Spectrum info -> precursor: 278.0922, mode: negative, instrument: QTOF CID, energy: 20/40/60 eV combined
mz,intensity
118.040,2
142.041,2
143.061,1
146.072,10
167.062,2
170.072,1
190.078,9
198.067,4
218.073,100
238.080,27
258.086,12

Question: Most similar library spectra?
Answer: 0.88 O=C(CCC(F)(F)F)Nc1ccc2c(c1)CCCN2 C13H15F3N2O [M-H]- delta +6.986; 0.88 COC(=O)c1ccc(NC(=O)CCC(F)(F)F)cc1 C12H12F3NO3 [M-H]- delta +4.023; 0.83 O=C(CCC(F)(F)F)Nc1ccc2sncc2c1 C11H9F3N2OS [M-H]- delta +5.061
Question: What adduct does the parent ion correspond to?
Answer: [M-H]-
Question: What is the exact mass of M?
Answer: 279.0995
Question: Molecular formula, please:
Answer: C11H13F4N3O
Question: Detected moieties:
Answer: amide; pyrazole
Question: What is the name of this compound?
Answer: N-(2,2,3,3-tetrafluoropropyl)-4,5,6,7-tetrahydro-2H-indazole-3-carboxamide
Question: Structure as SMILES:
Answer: C1CCc2c(n[nH]c2C(=O)NCC(F)(F)C(F)F)C1
